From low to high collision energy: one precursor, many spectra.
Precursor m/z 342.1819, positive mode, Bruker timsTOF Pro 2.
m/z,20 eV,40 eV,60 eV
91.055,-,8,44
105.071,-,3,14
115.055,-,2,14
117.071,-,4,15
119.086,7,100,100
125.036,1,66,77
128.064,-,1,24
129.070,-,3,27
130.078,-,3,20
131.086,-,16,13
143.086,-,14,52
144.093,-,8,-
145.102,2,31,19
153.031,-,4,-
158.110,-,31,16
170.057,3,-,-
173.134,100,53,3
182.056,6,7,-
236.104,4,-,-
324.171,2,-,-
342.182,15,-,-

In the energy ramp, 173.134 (C13H17+) starts as the base peak and 119.086 (C9H11+) ends as it.
Anyone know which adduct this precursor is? [M+H]+. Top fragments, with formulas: 173.134 C13H17+; 158.110 C12H14+; 145.102 C11H13+; 143.086 C11H11+; 131.086 C10H11+; 130.078 C10H10+; 129.070 C10H9+; 128.064 C10H8+. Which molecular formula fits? C19H23N3O3. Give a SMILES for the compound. Cc1cccc(C2CCCCN2C(=O)Cn2cc(C(=O)O)cn2)c1C.
